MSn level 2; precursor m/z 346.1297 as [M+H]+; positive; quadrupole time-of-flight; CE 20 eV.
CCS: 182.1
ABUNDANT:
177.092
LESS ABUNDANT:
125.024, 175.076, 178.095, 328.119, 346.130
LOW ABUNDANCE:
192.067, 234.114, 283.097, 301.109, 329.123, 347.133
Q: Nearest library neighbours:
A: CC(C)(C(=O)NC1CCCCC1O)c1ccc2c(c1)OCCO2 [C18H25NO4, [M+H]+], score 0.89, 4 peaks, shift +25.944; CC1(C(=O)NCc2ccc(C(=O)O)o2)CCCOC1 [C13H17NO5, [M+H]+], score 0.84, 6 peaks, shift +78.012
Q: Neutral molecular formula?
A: C18H19NO6
Q: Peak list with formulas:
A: 328.119 C18H18NO5+; 177.092 C11H13O2+; 175.076 C11H11O2+; 125.024 C6H5O3+
Q: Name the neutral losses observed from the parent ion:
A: H2O (water) to 328.119
Q: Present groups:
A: carboxylic acid; amide; benzene ring; furan
Q: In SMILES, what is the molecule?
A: c1cc(C(=O)O)oc1CNC(=O)C(C)(C)c1ccc2c(c1)OCCO2
